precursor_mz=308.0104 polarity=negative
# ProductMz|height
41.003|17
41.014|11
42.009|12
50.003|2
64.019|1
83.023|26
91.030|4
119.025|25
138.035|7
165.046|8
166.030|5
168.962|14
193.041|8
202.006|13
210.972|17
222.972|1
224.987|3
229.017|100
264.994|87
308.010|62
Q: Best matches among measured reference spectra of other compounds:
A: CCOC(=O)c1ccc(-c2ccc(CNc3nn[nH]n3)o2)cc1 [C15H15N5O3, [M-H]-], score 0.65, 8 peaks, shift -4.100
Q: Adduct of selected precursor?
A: [M-H]-
Q: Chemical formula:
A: C12H9Cl2N5O
Q: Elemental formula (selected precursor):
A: C12H8Cl2N5O-
Q: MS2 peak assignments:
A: 224.987 C11H7Cl2O-, 210.972 C10H5Cl2O-, 202.006 C11H5ClNO-, 166.030 C11H4NO-, 83.023 CHN5-
Q: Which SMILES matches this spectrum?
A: Clc1ccc(Cl)c(-c2ccc(CNc3nn[nH]n3)o2)c1
Q: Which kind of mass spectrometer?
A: Orbitrap ID-X, MSn scans merged into one pseudo-MS2
Q: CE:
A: NCE 20/30/40/60 merged
